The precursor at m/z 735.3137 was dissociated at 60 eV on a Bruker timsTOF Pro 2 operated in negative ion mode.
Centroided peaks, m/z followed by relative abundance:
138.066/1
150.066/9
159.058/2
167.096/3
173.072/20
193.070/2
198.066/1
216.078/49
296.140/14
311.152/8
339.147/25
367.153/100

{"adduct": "[2M-H]-", "formula": "C18H20N6O3", "fragments": "367.153 C18H19N6O3-, 216.078 C11H10N3O2-, 173.072 C10H9N2O-, 150.066 C7H8N3O-", "smiles": "COc1cccc(-c2cc(C(=O)N3CCCC(c4nc(=O)[nH][nH]4)C3)[nH]n2)c1"}
